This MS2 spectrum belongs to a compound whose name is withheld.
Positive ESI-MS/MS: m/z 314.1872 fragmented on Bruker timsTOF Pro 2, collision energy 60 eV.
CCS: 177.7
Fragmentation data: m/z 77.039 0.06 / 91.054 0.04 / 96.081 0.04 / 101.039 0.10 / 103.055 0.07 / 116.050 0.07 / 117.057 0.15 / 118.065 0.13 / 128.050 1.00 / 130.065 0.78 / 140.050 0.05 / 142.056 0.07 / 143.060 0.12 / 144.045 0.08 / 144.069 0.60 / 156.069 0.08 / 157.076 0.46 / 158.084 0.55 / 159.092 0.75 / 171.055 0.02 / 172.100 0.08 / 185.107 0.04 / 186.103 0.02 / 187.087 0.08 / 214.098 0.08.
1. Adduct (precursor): [M+H]+
2. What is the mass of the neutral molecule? 313.1790
3. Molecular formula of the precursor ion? C18H24N3O2+
4. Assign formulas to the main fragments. 159.092 C10H11N2+; 130.065 C9H8N+; 128.050 C9H6N+
5. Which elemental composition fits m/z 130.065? C9H8N+
6. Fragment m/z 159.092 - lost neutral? C8H13NO2
7. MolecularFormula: C18H23N3O2
8. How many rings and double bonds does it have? 9
9. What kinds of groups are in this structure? amide; methoxy; aniline nitrogen; benzene ring; pyridine; piperidine
10. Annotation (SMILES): CNc1cc(C(=O)N2CCCC(COC)C2)c2ccccc2n1
